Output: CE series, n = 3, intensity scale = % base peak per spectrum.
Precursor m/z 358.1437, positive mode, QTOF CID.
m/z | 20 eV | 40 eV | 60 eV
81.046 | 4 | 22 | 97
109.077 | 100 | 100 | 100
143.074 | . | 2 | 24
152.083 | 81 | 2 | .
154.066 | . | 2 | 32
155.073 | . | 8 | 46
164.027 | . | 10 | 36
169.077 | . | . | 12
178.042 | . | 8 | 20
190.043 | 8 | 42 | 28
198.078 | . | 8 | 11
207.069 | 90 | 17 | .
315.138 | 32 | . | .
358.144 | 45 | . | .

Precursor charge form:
[M+H]+
Can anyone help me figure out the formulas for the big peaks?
207.069 C11H12ClN2+, 190.043 C11H9ClN+, 178.042 C10H9ClN+, 169.077 C11H9N2+, 164.027 C9H7ClN+, 155.073 C11H9N+, 154.066 C11H8N+, 152.083 C7H10N3O+
Top-ranked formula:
C18H20ClN5O
Give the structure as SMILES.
c1cc(CNC(=O)N2CCn3c(cc4c(Cl)cccc43)C2)nn1CC
